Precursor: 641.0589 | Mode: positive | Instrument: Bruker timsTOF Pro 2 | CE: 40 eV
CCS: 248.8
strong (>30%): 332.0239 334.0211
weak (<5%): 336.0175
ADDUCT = [2M+Na]+
FORMULA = C13H12ClN3O2S
